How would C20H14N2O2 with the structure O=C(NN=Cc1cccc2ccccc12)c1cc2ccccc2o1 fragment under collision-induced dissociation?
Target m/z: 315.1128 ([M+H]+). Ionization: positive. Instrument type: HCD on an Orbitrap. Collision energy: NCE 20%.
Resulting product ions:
S (over 30%):
315.1131 [C20H15N2O2+] 154.0651 [C11H8N+]
M (5 to 30%):
162.0550 [C9H8NO2+] 145.0285 [C9H5O2+] 197.0711 [C12H9N2O+] 187.0504 [C10H7N2O2+]
W (up to 5%):
119.0491 [C8H7O+] 160.0394 [C9H6NO2+]
